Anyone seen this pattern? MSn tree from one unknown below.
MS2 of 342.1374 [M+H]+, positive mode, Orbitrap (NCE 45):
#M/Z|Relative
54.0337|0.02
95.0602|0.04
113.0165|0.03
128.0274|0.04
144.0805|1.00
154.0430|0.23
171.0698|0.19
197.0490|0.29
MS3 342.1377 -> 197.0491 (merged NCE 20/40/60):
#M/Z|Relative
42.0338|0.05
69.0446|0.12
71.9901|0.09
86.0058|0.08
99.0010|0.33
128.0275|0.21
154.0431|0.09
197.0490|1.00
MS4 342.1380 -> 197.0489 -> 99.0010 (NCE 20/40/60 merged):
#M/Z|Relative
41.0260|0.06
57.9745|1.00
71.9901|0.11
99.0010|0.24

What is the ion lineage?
C17H20N5OS+ -(C10H11N)-> C7H9N4OS+ -(C4H6N2O)-> C3H3N2S+
Formula	C17H19N5OS
Smiles	Cc1nnc(N2CC(NC(=O)Cc3cn(C)c4ccccc34)C2)s1
Name	N-[1-(5-methyl-1,3,4-thiadiazol-2-yl)azetidin-3-yl]-2-(1-methyl-1H-indol-3-yl)acetamide
